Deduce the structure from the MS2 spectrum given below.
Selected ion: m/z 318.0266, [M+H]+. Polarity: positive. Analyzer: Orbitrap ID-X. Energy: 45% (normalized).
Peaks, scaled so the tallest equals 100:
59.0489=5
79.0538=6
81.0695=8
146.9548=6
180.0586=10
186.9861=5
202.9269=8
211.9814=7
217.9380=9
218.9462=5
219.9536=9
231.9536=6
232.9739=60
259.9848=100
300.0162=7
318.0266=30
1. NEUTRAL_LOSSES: H2O (water) to 300.0162
2. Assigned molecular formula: C11H16BrN3OS
3. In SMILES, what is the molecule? CSc1ncc(Br)c(N2CC(C)OC(C)C2)n1
